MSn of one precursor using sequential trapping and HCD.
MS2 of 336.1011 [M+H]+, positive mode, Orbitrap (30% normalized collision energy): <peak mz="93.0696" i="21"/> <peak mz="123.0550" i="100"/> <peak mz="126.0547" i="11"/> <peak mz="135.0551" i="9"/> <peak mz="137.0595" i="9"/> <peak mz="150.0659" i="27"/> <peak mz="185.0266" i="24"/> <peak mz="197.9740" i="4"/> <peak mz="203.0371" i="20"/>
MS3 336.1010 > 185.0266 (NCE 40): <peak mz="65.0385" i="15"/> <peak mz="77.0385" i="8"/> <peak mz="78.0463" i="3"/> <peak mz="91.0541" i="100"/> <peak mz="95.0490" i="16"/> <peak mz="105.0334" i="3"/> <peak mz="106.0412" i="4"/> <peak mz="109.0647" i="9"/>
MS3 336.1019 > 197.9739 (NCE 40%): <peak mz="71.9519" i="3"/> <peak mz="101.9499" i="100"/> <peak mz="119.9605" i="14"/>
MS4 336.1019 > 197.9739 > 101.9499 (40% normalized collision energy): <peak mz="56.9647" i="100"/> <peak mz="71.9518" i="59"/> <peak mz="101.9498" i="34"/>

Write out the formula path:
C15H18N3O4S+ -(C7H9N3O)-> C8H9O3S+
formula: C15H17N3O4S
smiles: COc1ccc(C)cc1S(=O)(=O)N1CCc2nc[nH]c(=O)c2C1
